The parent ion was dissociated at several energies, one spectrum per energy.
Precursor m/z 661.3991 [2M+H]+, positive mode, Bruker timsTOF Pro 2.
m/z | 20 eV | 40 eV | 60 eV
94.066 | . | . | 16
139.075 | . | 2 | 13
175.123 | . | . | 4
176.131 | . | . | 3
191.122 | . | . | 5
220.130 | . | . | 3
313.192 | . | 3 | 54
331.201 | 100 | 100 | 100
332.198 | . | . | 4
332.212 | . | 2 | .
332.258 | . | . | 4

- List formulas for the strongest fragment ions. 331.201 C19H27N2O3+, 313.192 C19H25N2O2+, 139.075 C8H11O2+, 94.066 C6H8N+
- What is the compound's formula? C19H26N2O3
- Which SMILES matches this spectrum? O=C(N1CCC(O)(Cc2ccncc2)CC1)C12CCCC1OCC2
